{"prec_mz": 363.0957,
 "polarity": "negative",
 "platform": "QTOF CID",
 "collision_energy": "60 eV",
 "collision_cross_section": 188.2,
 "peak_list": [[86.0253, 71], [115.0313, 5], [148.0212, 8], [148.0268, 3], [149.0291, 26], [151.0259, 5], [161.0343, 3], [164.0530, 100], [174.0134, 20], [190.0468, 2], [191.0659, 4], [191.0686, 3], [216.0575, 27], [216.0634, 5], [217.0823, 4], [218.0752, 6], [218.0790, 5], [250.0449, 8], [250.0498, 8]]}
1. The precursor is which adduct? [M-H]-
2. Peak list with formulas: 250.0498 C11H12N3S2-, 218.0752 C11H12N3S-, 174.0134 C8H4N3S-, 86.0253 C3H4NO2-
3. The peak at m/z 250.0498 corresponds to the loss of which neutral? C5H7NO2
4. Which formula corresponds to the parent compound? C16H20N4O2S2
5. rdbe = 9
6. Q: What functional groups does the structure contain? aniline nitrogen, carbamate, thioether, thiophene, pyrimidine
7. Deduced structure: CC1CCc2c(sc3nc(SCCN4CCOC4=O)nc(N)c23)C1
